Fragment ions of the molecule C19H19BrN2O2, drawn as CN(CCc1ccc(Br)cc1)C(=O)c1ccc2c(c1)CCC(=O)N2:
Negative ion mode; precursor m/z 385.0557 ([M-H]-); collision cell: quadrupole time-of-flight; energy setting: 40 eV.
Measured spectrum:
m/z 203.082, I 100; m/z 215.083, I 56; m/z 385.055, I 53; m/z 145.053, I 20; m/z 146.060, I 19; m/z 159.068, I 16; m/z 201.067, I 14; m/z 144.045, I 9
CCS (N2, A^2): 193.3
